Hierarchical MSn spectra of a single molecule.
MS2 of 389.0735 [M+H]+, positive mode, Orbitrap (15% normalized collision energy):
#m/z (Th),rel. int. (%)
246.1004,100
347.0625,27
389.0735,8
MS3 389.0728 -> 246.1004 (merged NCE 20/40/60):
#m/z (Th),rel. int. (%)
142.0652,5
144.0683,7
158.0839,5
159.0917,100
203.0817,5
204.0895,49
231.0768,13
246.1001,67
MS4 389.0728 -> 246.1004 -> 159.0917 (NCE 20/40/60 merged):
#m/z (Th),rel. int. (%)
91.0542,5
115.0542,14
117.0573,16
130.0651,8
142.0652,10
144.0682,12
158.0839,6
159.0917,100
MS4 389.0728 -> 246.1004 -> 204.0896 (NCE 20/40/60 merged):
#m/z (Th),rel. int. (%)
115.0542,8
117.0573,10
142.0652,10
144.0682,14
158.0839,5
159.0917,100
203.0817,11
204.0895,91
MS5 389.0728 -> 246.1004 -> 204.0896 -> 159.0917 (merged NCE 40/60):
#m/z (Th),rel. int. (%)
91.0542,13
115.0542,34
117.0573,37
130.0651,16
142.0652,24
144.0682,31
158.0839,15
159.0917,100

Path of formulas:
C19H18ClN2O3S+ -(C6H4ClS)-> C13H14N2O3+ -(C3H3O3)-> C10H11N2+
C19H18ClN2O3S+ -(C6H4ClS)-> C13H14N2O3+ -(C2H2O)-> C11H12N2O2+ -(CHO2)-> C10H11N2+
Composition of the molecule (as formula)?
C19H17ClN2O3S
Chemotaxonomic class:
Indoles and derivatives / Indolyl carboxylic acids and derivatives
Connectivity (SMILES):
c1(C)c(Sc2ccc(Cl)cc2)c2c(NC(C)=O)cccc2n1CC(=O)O
